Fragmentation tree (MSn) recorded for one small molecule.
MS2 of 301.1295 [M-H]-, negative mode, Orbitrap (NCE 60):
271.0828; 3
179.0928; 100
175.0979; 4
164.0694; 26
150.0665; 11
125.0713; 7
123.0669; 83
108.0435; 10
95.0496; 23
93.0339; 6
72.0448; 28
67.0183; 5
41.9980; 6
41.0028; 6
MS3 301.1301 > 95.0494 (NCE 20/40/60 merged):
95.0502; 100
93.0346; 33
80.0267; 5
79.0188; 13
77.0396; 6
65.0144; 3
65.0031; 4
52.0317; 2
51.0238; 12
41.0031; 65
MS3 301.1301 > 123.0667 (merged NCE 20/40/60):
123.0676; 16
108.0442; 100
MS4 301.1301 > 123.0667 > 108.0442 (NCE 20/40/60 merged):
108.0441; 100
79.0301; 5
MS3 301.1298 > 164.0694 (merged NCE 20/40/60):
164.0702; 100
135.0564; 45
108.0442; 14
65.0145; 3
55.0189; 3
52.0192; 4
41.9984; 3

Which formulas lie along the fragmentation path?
C15H17N4O3- -(C9H10N4O2)-> C6H7O-
C15H17N4O3- -(C10H10O3)-> C5H7N4- -(CH3)-> C4H4N4-
C15H17N4O3- -(C8H9O2)-> C7H8N4O-
Which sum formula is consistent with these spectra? C15H18N4O3
2D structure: Cc1cc(C(=O)Nc2nn(C)c3c2CC(C)C(=O)N3)c(C)o1
